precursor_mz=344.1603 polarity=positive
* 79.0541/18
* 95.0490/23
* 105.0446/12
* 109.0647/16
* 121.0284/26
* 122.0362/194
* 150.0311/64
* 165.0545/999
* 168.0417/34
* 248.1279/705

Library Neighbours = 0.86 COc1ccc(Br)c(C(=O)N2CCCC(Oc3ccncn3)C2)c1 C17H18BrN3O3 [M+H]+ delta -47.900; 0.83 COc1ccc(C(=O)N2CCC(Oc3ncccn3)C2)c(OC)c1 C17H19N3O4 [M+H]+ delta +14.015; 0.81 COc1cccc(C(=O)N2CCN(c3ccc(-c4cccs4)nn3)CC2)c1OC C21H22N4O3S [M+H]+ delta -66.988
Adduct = [M+H]+
Neutral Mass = 343.1532
Candidate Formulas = C18H21N3O4 (-0.5 ppm), C14H25F3NO3P (+1.8 ppm), C12H22N7O3P (+2.5 ppm), C15H22FN3O5 (-3.9 ppm); 25 CHNOPSFCl formulas within 5 ppm
Formula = C18H21N3O4
Smiles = COc1cccc(C(=O)N2CCCC(Oc3cccnn3)C2)c1OC
Instrument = Orbitrap ID-X
Collision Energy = stepped or merged NCE 15/20/60
